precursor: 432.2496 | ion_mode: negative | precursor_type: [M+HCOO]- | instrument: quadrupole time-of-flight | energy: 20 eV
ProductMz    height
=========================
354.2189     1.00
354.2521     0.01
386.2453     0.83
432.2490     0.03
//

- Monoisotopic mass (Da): 387.2522
- Give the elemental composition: C22H33N3O3
- Index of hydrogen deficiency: 8
- Functional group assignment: amide; methoxy; tertiary amine; benzene ring; piperidine
- Structural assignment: COCCC(=O)N1CCC(NC(=O)C2CCN(Cc3ccccc3)CC2)CC1
